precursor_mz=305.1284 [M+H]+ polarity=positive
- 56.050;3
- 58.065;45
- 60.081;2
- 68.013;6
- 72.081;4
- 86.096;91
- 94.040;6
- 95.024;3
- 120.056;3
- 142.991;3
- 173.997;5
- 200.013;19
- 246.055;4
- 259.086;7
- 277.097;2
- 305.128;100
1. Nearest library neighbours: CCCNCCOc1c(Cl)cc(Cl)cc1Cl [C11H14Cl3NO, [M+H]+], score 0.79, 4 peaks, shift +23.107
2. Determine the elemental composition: C11H20N4O4S
3. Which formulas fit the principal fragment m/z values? 200.013 C6H6N3O3S+, 86.096 C5H12N+, 58.065 C3H8N+
4. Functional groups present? ester; tertiary amine; sulfonamide; pyrazole
5. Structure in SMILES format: CCOC(=O)c1cn[nH]c1S(=O)(=O)NCCN(C)CC
6. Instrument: Orbitrap ID-X
7. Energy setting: stepped or merged NCE 20/30/60
